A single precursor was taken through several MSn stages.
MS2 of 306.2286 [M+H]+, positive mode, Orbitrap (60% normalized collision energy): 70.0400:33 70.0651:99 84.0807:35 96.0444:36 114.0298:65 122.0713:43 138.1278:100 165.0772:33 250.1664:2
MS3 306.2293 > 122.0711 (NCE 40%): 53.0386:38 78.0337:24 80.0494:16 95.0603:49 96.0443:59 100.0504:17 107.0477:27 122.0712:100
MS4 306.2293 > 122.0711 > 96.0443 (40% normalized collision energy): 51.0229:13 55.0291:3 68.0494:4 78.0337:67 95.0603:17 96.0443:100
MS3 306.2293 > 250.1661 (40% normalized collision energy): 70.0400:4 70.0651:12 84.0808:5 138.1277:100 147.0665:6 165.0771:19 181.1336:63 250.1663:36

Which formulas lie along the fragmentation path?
C16H28N5O+ -(C10H20N2O)-> C6H8N3+
C16H28N5O+ -(C4H8)-> C12H20N5O+
Q: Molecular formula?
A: C16H27N5O
Q: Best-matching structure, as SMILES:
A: CC(C)(C)n1cnc(C(=O)NC2CC(N3CCCCC3)C2)n1
Q: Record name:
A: 1-tert-butyl-N-[3-(piperidin-1-yl)cyclobutyl]-1H-1,2,4-triazole-3-carboxamide
